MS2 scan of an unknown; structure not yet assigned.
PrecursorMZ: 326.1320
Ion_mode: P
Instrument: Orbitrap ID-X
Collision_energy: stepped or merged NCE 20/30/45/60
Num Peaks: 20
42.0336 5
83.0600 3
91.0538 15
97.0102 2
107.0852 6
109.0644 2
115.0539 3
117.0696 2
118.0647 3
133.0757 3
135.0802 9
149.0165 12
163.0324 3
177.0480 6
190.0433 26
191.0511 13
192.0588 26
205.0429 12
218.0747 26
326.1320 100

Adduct [M+H]+ -> M = 326.1320 - 1.0073 = 325.1247 Da
Considering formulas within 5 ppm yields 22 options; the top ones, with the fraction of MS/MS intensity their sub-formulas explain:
C18H19N3OS -0.5 ppm, 100%
C17H21ClFNO2 +0.7 ppm, 95%
C16H21FNO3P +1.3 ppm, 94%
C15H20FN3O2S -4.0 ppm, 100%
Parsimony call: C18H19N3OS (-0.5 ppm, RDBE 11) beats C15H20FN3O2S, which covers the fragments equally but needs more heteroatom kinds.
Key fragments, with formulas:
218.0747 C11H12N3S+, loss of C7H8O
205.0429 C10H9N2OS+, loss of C8H11N
192.0588 C9H10N3S+, loss of C9H10O
191.0511 C9H9N3S+, loss of C9H11O
190.0433 C9H8N3S+, loss of C9H12O
135.0802 C9H11O+, loss of C9H9N3S
107.0852 C8H11+, loss of C10H9N3OS
91.0538 C7H7+, loss of C11H13N3OS
Fragment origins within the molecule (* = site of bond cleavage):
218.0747 *CCSc1nnc(C)n1-c1ccccc1
192.0588 *Sc1nnc(C)n1-c1ccccc1
191.0511 *Sc1nnc(C)n1-c1ccccc1
190.0433 *Sc1nnc(C)n1-c1ccccc1
Best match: 2-methylphenyl2-[(5-methyl-4-phenyl-4H-1,2,4-triazol-3-yl)thio]ethylether (C18H19N3OS), SMILES Cc1ccccc1OCCSc1nnc(C)n1-c1ccccc1
